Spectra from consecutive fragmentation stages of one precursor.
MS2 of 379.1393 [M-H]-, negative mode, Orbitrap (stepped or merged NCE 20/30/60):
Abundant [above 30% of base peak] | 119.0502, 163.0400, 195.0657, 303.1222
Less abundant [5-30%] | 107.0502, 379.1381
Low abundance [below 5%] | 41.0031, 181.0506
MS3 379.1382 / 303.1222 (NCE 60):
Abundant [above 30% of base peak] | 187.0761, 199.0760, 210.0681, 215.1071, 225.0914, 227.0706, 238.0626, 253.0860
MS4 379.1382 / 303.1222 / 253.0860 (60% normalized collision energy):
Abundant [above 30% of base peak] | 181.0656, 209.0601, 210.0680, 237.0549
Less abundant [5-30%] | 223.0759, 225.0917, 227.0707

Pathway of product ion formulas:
C19H23O8-, minus C2H4O3 gives C17H19O5-, minus CH6O2 gives C16H13O3-
What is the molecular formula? C19H24O8. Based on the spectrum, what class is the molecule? Benzenoids > Benzene and substituted derivatives > Benzoic acids and derivatives. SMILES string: COC(=O)c1c(C)cc(OC2=C(C)C(=O)C(O)C(C)(OC)C2O)c(C)c1O. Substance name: methyl 4-(4,6-dihydroxy-5-methoxy-2,5-dimethyl-3-oxocyclohexen-1-yl)oxy-2-hydroxy-3,6-dimethylbenzoate.
